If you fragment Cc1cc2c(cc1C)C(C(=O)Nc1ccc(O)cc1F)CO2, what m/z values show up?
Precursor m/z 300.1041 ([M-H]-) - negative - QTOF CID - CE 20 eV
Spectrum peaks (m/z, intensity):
104.0134[0.02] [C6H2NO-]
125.0273[0.05]
126.0355[1.00] [C6H5FNO-]
152.0151[0.73] [C7H3FNO2-]
280.0977[0.77] [C17H14NO3-]
300.1031[0.62] [C17H15FNO3-]
